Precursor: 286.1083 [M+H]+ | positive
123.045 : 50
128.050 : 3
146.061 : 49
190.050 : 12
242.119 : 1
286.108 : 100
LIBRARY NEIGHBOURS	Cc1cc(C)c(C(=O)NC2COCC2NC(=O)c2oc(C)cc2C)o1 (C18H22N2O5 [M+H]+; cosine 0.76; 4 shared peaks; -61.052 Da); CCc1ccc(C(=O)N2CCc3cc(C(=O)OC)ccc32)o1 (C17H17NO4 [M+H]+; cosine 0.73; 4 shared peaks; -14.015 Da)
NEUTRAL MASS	285.1001
FORMULA	C16H15NO4
FRAGMENTS	190.050 C10H8NO3+; 146.061 C9H8NO+; 123.045 C7H7O2+
SMILES	CCc1ccc(C(=O)N2CCc3cc(C(=O)O)ccc32)o1
INSTRUMENT	Bruker timsTOF Pro 2
COLLISION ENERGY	20 eV
CCS	167.6
